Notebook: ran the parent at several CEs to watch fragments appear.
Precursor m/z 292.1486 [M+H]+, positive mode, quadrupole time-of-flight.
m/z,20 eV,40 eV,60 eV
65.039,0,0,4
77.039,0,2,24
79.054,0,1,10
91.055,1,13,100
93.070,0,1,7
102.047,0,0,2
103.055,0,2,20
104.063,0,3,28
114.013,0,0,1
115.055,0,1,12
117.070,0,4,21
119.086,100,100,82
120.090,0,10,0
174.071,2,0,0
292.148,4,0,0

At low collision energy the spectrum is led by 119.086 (C9H11+); at high energy, 91.055 (C7H7+) takes over.
Fragments	119.086 C9H11+, 117.070 C9H9+, 104.063 C8H8+, 103.055 C8H7+, 91.055 C7H7+, 77.039 C6H5+
Formula	C15H21N3OS
Smiles	CCCn1c(CO)nnc1SCc1ccc(C)c(C)c1
Name	(5-{[(3,4-dimethylphenyl)methyl]sulfanyl}-4-propyl-4H-1,2,4-triazol-3-yl)methanol
